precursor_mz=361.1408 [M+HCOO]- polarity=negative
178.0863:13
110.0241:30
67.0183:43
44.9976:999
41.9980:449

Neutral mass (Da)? 316.1423
Candidate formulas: C17H20N2O4 (+0.9 ppm), C10H20N8O2S (-1.3 ppm), C14H24ClF3O2 (+2.9 ppm); 22 CHNOPSFCl formulas within 5 ppm
Which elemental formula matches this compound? C17H20N2O4
Main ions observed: 110.0241 C5H4NO2-; 67.0183 C4H3O-; 41.9980 CNO-
Calculate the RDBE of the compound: 9
Functional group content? amide; benzene ring; furan
Suggested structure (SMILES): CCCOc1cccc(C(=O)NCCNC(=O)c2ccco2)c1
Instrument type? Orbitrap ID-X
Energy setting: NCE 60%
